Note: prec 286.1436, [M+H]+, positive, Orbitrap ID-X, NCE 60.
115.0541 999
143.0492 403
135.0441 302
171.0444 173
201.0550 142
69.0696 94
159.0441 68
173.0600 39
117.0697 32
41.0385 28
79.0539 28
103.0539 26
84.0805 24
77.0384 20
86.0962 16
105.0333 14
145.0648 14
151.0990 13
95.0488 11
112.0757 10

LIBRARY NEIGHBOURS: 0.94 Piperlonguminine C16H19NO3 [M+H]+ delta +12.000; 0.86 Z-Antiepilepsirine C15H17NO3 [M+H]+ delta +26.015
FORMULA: C17H19NO3
PRECURSOR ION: C17H20NO3+
NP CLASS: Alkaloids; Lysine alkaloids
SMILES: O=C(C=CC=Cc1ccc2c(c1)OCO2)N1CCCCC1
NAME: piperine
